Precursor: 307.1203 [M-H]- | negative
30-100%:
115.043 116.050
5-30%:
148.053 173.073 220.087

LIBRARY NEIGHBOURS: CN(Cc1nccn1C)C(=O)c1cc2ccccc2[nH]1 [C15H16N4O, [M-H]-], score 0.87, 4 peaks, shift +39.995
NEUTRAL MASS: 308.1273
FORMULA: C17H16N4O2
SMILES: Cn1cnc2c(c1=O)CCN(C(=O)c1cc3ccccc3[nH]1)C2
INSTRUMENT: Bruker timsTOF Pro 2
COLLISION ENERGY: 60 eV
CCS: 179.0
